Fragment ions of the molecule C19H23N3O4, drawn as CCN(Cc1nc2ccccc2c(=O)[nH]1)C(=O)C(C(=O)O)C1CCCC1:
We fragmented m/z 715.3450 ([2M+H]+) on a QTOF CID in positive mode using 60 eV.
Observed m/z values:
msms <- data.frame(mz = c(109.0668, 147.0545, 148.0656, 204.1153, 228.1130, 230.0951, 296.1772, 314.1846),
  intensity = c(56, 45, 57, 999, 59, 41, 41, 85))
CCS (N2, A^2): 252.6
